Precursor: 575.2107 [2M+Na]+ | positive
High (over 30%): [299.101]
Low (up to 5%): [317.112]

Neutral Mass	276.1110
Formula	C14H16N2O4
Instrument	Bruker timsTOF Pro 2
Collision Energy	20/40/60 eV combined
Ccs	229.9
